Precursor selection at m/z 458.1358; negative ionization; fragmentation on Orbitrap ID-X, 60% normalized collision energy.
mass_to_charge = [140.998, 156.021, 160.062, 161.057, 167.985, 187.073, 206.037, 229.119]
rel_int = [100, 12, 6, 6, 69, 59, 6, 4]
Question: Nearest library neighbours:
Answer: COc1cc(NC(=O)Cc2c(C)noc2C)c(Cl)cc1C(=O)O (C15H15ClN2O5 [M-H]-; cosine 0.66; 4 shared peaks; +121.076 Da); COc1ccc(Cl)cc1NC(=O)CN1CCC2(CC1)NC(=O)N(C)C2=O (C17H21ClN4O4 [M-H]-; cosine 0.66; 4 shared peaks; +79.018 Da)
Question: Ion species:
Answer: [M+HCOO]-
Question: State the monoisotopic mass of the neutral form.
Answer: 413.1367
Question: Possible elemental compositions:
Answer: C19H20ClN7O2 (+2.2 ppm), C13H21F2N5O8 (+4.3 ppm), C23H22F2NO2P (+4.8 ppm); 90 CHNOPSFCl formulas within 5 ppm
Question: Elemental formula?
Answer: C19H20ClN7O2
Question: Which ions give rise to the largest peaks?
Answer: 156.021 C7H7ClNO-
Question: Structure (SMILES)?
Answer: COc1ccc(Cl)cc1NC(=O)C1CCCN(c2cc(-n3cncn3)ncn2)C1
